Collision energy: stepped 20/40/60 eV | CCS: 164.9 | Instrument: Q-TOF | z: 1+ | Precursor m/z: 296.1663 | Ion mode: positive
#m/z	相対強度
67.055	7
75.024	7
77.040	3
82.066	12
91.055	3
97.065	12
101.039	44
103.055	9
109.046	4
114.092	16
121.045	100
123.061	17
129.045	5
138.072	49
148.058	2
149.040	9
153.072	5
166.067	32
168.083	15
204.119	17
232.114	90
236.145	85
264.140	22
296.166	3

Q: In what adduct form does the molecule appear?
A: [M+H]+
Q: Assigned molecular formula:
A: C16H22FNO3
Q: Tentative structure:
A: c1(C(C)(OC)C(=O)NC2CCCC2OC)ccccc1F
